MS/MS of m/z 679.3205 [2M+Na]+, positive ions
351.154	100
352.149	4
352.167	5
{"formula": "C16H20N6O2", "precursor_ion": "C32H40N12NaO4+", "instrument": "Bruker timsTOF Pro 2", "collision_energy": "20/40/60 eV combined", "ccs": "267.5"}
